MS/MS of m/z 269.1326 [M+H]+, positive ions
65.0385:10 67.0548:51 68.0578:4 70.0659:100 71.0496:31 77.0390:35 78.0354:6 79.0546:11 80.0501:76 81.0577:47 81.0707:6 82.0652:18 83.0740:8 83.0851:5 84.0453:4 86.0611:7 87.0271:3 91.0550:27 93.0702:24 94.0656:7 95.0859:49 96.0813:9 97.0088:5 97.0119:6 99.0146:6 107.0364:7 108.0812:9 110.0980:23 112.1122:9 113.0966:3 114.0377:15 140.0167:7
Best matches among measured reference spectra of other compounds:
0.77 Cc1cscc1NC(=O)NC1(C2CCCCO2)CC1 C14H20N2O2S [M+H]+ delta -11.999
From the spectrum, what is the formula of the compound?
C13H20N2O2S
Identify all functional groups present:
alcohol, urea, pyrrolidine, thiophene
Please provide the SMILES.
Cc1cscc1NC(=O)N1CCCC1CCCO
MS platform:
Bruker timsTOF Pro 2
Energy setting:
60 eV
Collision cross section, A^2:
160.7
